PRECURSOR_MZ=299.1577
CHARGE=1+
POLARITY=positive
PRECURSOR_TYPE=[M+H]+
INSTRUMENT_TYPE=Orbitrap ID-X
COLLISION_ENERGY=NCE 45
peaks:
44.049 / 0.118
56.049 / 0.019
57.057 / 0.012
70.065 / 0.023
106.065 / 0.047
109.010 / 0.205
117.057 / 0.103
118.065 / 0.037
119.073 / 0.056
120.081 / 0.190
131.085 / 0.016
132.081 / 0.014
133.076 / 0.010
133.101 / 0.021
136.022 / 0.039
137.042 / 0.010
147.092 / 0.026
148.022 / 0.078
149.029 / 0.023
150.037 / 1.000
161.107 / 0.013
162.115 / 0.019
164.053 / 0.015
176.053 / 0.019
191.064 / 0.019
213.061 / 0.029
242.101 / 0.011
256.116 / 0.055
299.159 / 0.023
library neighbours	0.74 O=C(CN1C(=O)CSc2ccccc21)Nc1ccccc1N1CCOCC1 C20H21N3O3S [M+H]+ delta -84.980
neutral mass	298.1504
candidate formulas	C18H22N2S (+0.2 ppm), C10H18N8O3 (+0.8 ppm), C8H23N6O4P (-4.8 ppm); 12 CHNOPSFCl formulas within 5 ppm
formula	C18H22N2S
fragments	256.116 C16H18NS+, 150.037 C8H8NS+, 148.022 C8H6NS+, 120.081 C8H10N+, 119.073 C8H9N+, 117.057 C8H7N+, 109.010 C6H5S+, 44.049 C2H6N+
class	Organoheterocyclic compounds > Diazinanes > Piperazines
groups	secondary amine; aniline nitrogen; benzene ring; piperazine
smiles	Cc1ccc(Sc2ccccc2N2CCNCC2)c(C)c1
name	Vortioxetine
